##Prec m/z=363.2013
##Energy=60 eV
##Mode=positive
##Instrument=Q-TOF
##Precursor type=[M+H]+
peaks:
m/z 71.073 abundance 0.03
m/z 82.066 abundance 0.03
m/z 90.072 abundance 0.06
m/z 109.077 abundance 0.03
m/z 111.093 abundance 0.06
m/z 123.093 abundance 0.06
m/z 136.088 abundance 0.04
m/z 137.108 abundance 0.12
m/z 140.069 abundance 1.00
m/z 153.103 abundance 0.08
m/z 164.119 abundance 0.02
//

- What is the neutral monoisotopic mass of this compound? 362.1930
- Formula, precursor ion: C16H26F3N4O2+
- Which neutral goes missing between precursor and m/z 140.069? C11H17N3O2
- Determine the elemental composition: C16H25F3N4O2
- Functional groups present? amide; tertiary amine; morpholine; pyrazole; trifluoromethyl
- Molecular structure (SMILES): Cc1nn(C)c(C)c1C1COCCN1C(=O)C(C)N(C)CC(F)(F)F
